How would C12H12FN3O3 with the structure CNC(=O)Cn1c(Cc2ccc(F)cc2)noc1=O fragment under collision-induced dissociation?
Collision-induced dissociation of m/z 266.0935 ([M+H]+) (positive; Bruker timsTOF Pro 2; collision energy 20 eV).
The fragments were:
163.0677	100
135.0485	17
109.0455	15
191.0622	14
136.0562	10
207.0577	10
124.0563	9
150.0600	5
266.0943	4
